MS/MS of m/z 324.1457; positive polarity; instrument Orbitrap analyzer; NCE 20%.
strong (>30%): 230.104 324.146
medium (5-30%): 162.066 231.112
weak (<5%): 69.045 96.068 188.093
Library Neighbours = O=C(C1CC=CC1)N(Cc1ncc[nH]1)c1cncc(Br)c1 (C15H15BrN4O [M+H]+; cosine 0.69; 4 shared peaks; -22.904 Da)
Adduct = [M+H]+
Formula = C17H17N5O2
Name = 5-{[3-(1H-imidazol-1-yl)propyl]amino}-2-(phenoxymethyl)-1,3-oxazole-4-carbonitrile
Smiles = O(Cc1nc(C#N)c(NCCCn2ccnc2)o1)c1ccccc1
